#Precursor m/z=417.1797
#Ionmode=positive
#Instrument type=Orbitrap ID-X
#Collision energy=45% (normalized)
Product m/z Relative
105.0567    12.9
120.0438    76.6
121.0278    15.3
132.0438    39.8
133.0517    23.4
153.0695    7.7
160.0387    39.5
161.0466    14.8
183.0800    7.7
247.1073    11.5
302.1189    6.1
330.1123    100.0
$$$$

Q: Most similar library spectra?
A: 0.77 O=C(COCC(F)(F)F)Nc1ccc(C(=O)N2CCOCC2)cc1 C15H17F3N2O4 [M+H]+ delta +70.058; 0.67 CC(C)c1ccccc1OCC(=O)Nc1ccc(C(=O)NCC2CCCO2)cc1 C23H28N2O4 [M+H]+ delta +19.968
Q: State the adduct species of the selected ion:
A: [M+H]+
Q: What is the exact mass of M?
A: 416.1736
Q: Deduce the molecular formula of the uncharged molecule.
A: C25H24N2O4
Q: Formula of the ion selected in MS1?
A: C25H25N2O4+
Q: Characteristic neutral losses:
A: C4H9NO (morpholine) to 330.1123
Q: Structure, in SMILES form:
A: O=C(COc1ccc(-c2ccccc2)cc1)Nc1ccc(C(=O)N2CCOCC2)cc1
